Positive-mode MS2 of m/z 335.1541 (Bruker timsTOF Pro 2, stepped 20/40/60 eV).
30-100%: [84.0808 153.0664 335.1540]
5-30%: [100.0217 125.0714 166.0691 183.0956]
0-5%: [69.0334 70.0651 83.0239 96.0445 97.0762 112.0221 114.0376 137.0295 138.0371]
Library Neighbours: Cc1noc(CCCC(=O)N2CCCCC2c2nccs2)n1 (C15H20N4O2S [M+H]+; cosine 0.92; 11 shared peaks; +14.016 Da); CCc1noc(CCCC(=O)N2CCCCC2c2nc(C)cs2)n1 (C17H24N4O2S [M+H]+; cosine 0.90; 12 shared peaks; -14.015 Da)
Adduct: [M+H]+
Neutral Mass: 334.1463
Formula: C16H22N4O2S
Precursor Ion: C16H23N4O2S+
Groups: amide; piperidine; thiazole
Smiles: Cc1csc(C2CCCCN2C(=O)CCCc2nc(C)no2)n1
